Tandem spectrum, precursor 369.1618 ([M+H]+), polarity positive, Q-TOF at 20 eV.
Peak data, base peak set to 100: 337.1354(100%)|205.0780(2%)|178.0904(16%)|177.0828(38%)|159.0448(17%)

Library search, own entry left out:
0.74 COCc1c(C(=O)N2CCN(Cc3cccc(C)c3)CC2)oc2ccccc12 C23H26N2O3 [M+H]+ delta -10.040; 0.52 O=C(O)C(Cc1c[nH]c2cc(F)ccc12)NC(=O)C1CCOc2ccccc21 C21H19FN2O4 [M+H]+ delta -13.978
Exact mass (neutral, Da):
368.1536
Formula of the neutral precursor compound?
C21H21FN2O3
Give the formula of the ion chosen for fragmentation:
C21H22FN2O3+
Double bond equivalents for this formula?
12
Annotated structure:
COCc1c(C(=O)N2CCN(c3ccccc3F)CC2)oc2ccccc12
